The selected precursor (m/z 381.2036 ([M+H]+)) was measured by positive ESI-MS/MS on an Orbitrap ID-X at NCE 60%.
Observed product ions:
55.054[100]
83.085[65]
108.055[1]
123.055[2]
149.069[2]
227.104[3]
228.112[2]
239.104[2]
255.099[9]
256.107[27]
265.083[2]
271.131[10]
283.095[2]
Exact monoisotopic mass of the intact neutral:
380.1961
Candidate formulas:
C12H26ClFN10O (-0.1 ppm), C17H33O7P (-0.2 ppm), C20H24N6O2 (+0.7 ppm); 34 CHNOPSFCl formulas within 5 ppm
Empirical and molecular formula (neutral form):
C20H24N6O2
Major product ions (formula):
271.131 C13H15N6O+; 83.085 C6H11+; 55.054 C4H7+
Canonical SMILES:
COc1ccc(Nc2ncnc3c2cnn3C)cc1NC(=O)C1CCCCC1
